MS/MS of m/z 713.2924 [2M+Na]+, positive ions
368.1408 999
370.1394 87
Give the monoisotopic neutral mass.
345.1511
Best-fit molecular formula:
C18H23N3O2S
Which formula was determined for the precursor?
C36H46N6NaO4S2+
Which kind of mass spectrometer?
Bruker timsTOF Pro 2
Which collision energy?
40 eV
CCS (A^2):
262.9
